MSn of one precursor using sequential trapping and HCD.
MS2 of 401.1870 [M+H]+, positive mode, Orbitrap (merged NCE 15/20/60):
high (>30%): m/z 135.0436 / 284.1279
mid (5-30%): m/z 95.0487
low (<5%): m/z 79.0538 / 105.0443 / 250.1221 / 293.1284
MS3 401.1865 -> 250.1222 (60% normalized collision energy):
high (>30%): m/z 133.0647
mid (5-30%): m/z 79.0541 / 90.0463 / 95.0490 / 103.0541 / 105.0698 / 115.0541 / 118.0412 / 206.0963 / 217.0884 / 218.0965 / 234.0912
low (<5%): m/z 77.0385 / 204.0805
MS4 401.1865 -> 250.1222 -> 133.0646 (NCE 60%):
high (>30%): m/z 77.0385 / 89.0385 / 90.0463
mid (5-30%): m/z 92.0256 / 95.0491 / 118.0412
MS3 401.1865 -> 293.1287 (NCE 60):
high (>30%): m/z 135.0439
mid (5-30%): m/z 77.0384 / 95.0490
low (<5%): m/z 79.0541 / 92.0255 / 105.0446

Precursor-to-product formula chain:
C25H25N2O3+ -(C8H9NO2)-> C17H16NO+ -(C8H7N)-> C9H9O+
C25H25N2O3+ -(C7H8O)-> C18H17N2O2+
1. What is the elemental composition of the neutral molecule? C25H24N2O3
2. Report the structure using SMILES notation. COc1ccc(C(CNC(=O)c2ccccc2OC)c2c[nH]c3ccccc23)cc1
